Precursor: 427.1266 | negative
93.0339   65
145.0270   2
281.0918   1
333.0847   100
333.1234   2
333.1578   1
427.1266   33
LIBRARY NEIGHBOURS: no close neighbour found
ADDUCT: [M-H]-
FORMULA: C23H19F3N2O3
PRECURSOR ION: C23H18F3N2O3-
SMILES: O=C(NCCOc1ccccc1)c1ccccc1NC(=O)c1ccccc1C(F)(F)F
INSTRUMENT: Orbitrap ID-X
COLLISION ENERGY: NCE 20%
